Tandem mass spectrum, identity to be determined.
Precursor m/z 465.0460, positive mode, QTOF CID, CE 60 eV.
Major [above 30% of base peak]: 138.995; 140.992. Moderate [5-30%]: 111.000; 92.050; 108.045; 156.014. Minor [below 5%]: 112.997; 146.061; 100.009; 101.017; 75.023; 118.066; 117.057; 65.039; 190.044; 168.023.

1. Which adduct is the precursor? [M+H]+
2. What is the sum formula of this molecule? C19H17ClN4O4S2
3. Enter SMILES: O=C(CCNC(=O)c1ccc(Cl)cc1)Nc1ccc(S(=O)(=O)Nc2nccs2)cc1
